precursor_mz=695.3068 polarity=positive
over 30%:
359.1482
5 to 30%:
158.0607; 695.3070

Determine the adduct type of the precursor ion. [2M+Na]+
What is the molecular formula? C19H20N4O2
Annotation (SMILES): Cn1ccc2c(C(=O)N3CCCC3c3noc(C4CC4)n3)cccc21
Which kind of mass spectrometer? Bruker timsTOF Pro 2
Energy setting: stepped 20/40/60 eV
CCS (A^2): 264.0
